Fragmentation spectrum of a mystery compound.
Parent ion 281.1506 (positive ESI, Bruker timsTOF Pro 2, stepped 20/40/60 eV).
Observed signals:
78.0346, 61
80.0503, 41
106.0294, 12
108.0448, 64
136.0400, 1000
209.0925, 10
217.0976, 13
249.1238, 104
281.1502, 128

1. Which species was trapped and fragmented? [M+H]+
2. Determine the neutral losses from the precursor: CH4O (methanol) to 249.1238
3. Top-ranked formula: C14H20N2O4
4. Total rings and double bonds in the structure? 6
5. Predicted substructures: amide; methoxy; pyridine; pyrrolidine
6. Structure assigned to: 3-[(2S,4S)-4-methoxy-2-(methoxymethyl)pyrrolidine-1-carbonyl]-1-methyl-1,2-dihydropyridin-2-one
7. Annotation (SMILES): COCC1CC(OC)CN1C(=O)c1cccn(C)c1=O
